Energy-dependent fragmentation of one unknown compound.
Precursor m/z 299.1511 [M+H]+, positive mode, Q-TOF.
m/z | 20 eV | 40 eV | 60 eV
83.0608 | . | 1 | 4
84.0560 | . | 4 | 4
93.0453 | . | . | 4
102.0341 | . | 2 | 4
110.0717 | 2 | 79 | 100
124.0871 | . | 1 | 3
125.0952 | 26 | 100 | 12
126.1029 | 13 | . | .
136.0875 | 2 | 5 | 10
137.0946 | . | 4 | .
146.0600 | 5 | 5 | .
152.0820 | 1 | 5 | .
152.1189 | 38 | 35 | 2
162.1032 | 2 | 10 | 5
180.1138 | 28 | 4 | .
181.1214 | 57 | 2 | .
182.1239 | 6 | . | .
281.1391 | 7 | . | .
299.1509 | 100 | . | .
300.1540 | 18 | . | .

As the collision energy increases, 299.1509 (C16H19N4O2+) gives way to 110.0717 (C5H8N3+) as the dominant ion.
Question: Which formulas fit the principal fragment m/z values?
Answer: 180.1138 C9H14N3O+, 152.1189 C8H14N3+, 126.1029 C6H12N3+, 110.0717 C5H8N3+
Question: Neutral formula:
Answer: C16H18N4O2
Question: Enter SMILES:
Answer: CC(Oc1ccc(C#N)cc1)C(=O)Nc1cc(C(C)C)n[nH]1
